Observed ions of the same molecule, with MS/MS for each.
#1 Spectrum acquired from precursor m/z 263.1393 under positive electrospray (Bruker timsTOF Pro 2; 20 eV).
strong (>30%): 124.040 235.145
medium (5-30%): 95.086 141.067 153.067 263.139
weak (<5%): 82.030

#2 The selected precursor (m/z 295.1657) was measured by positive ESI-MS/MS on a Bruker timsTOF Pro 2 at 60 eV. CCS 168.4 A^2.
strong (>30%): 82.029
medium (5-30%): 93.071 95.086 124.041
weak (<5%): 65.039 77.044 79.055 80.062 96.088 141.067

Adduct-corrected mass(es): 294.1582 from 263.1393 as [M+H-CH3OH]+, 294.1584 from 295.1657 as [M+H]+.
1. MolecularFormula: C15H22N2O4
2. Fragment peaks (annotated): from the [M+H]+ precursor, 124.041 C6H6NO2+; 95.086 C7H11+; 93.071 C7H9+; 82.029 C4H4NO+; 79.055 C6H7+
3. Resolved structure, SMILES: COC(=O)C1(CNC(=O)c2c(C)noc2C)CCCCC1
